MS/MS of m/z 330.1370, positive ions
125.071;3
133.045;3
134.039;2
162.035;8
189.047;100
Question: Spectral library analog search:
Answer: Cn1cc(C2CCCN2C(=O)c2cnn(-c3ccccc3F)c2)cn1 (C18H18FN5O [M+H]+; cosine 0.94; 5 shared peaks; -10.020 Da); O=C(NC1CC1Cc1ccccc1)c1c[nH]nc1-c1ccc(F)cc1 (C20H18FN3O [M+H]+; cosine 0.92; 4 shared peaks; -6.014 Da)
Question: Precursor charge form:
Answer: [M+H]+
Question: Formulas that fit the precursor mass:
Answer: C8H18ClF2N9O (+1.9 ppm), C16H16FN5O2 (+2.8 ppm), C9H24N5O4PS (+3.2 ppm), C13H20ClF4N3 (+4.7 ppm), C15H20FNO6 (+6.9 ppm); 45 CHNOPSFCl formulas within 10 ppm
Question: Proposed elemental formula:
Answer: C16H16FN5O2
Question: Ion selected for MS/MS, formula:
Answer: C16H17FN5O2+
Question: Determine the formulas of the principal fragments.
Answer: 189.047 C10H6FN2O+
Question: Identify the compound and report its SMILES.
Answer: Cc1noc(CCCNC(=O)c2c[nH]nc2-c2ccccc2F)n1
Question: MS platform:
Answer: Bruker timsTOF Pro 2
Question: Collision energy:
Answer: 40 eV
Question: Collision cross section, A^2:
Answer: 175.6
